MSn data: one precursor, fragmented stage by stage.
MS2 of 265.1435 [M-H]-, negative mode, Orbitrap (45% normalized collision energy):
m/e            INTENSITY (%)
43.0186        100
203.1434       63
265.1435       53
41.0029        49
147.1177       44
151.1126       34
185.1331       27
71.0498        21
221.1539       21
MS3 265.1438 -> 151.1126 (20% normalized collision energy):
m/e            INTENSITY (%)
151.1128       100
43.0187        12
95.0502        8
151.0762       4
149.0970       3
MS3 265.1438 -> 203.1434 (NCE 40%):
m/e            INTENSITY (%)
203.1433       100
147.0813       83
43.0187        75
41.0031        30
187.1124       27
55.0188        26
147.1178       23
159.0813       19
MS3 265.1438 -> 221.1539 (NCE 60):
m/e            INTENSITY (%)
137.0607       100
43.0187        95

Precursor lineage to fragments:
C15H21O4- -(C5H6O3)-> C10H15O-
C15H21O4- -(CH2O3)-> C14H19O-
C15H21O4- -(CO2)-> C14H21O2-
{"formula": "C15H22O4", "class": "Organoheterocyclic compounds > Oxanes", "smiles": "C=C(C(=O)O)C1CC2(C)C(O)CCC23OC1CC3C", "name": "2-((1S,3aR,4S,6S,7R,8aR)-1-Hydroxy-4,8a-dimethyloctahydro-1H-3a,6-epoxyazulen-7-yl)prop-2-enoic acid"}
